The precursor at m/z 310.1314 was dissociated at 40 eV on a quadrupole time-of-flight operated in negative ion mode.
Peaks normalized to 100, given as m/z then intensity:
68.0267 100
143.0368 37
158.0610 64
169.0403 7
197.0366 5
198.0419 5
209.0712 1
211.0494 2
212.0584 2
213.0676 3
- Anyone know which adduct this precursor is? [M-H]-
- Deduce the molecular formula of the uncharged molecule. C16H17N5O2
- Output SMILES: COc1cc(CNC(=O)C(C)n2cncn2)c2ccccc2n1
